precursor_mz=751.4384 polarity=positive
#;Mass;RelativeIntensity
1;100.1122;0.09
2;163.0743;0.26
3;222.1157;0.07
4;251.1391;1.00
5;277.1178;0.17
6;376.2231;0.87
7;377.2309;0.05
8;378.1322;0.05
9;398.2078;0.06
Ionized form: [2M+H]+. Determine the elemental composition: C20H29N3O4. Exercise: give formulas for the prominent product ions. 376.2231 C20H30N3O4+; 277.1178 C14H17N2O4+; 251.1391 C13H19N2O3+; 163.0743 C10H11O2+; 100.1122 C6H14N+. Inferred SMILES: O=C(CCNC(=O)NC1CCCCC1)NCCc1ccc2c(c1)OCCO2. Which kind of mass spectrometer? Bruker timsTOF Pro 2. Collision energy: 20/40/60 eV combined. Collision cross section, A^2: 269.4.
